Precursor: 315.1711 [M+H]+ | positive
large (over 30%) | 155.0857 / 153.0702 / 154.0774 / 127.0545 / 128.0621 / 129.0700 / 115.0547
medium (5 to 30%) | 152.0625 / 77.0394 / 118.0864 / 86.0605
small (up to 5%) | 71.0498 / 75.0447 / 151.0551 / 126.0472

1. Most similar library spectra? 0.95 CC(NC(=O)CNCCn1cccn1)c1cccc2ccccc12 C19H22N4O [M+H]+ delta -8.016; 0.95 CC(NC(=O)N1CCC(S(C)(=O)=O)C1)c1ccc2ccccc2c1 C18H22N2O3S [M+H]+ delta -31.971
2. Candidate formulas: C9H24FN6O3P (+2.1 ppm), C18H22N2O3 (+2.5 ppm), C12H24F2N2O5 (-4.8 ppm), C14H26F3O2P (+5.0 ppm); 35 CHNOPSFCl formulas within 10 ppm
3. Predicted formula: C18H22N2O3
4. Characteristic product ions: 77.0394 = phenyl
5. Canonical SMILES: COC1COCC1NC(=O)NC(C)c1cccc2ccccc12
6. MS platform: Bruker timsTOF Pro 2
7. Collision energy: 60 eV
8. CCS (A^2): 253.8
